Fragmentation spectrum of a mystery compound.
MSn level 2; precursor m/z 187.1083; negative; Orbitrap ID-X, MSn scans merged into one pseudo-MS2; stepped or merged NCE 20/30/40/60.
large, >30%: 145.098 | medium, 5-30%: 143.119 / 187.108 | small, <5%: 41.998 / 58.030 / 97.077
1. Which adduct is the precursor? [M-H]-
2. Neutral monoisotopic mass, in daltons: 188.1161
3. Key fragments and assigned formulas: 145.098 C6H13N2O2-, 143.119 C7H15N2O-, 58.030 C2H4NO-
4. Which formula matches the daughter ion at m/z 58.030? C2H4NO-
5. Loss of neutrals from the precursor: C2H2O (ketene) to 145.098, CO2 (carbon dioxide) to 143.119
6. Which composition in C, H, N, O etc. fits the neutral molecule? C8H16N2O3
7. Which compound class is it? Organic acids and derivatives / Carboxylic acids and derivatives
8. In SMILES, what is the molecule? C(CCCCN)(NC(C)=O)C(=O)O
9. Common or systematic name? (2S)-2-acetamido-6-azaniumylhexanoate
